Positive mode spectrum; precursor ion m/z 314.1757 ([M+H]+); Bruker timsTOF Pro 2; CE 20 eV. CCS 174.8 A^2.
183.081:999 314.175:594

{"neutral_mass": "313.1678", "formula": "C19H23NO3", "fragments": "183.081 C13H11O+", "smiles": "Cc1ccc2c(C(=O)N3CCC(O)(CO)CC3)c(C)ccc2c1"}
